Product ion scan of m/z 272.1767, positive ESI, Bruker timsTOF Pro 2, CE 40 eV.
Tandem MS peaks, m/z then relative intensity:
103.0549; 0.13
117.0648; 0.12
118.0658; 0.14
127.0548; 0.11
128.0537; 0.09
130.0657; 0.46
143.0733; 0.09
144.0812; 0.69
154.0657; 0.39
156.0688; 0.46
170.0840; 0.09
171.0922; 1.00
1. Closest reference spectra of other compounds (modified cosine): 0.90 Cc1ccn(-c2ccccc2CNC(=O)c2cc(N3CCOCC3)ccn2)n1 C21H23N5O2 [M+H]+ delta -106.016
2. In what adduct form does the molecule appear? [M+H]+
3. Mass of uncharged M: 271.1685
4. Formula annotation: C16H21N3O
5. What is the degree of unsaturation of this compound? 8
6. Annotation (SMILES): c1ccc(CNC2CCOC2C)c(-n2ccc(C)n2)c1
